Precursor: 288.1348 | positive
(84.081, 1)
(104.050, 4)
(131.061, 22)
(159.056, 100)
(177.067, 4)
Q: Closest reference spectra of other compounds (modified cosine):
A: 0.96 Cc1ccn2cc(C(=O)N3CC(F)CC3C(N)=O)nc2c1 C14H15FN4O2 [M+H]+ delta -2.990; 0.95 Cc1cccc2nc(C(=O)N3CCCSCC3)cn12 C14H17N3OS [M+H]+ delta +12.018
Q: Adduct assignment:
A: [M+H]+
Q: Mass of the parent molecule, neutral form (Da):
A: 287.1270
Q: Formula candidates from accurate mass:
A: C15H17N3O3 (+1.9 ppm), C12H18FN3O4 (-2.1 ppm), C13H22NO4P (-3.9 ppm), C12H21ClF3NO (+4.0 ppm), C9H19F2N3O5 (-6.1 ppm); 28 CHNOPSFCl formulas within 10 ppm
Q: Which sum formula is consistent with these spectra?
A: C15H17N3O3
Q: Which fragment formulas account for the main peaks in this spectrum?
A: 159.056 C9H7N2O+, 131.061 C8H7N2+
Q: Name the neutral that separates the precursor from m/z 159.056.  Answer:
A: C6H11NO2
Q: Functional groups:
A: carboxylic acid; amide; pyridine; piperidine; imidazole
Q: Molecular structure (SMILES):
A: c1ccc(C)n2cc(C(=O)N3CCCCC3C(=O)O)nc12
Q: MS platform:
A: Bruker timsTOF Pro 2
Q: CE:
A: 40 eV
Q: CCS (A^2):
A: 166.6
